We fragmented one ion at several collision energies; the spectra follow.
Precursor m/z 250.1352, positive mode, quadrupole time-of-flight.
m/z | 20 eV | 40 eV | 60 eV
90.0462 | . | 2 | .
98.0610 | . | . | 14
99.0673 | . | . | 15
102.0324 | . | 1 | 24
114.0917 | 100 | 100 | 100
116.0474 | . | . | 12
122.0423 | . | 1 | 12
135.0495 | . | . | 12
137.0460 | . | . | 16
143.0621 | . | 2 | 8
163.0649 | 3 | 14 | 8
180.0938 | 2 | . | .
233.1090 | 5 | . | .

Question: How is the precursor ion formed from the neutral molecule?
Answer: [M+H]+
Question: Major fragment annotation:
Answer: 163.0649 C9H8FN2+, 135.0495 C8H6FN+, 122.0423 C7H5FN+, 114.0917 C6H12NO+, 102.0324 C7H4N+, 99.0673 C5H9NO+, 98.0610 C5H8NO+
Question: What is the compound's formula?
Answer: C13H16FN3O
Question: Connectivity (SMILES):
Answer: CC(C)C(=O)NCCNc1ccc(C#N)cc1F
Question: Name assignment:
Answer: N-{2-[(4-cyano-2-fluorophenyl)amino]ethyl}-2-methylpropanamide
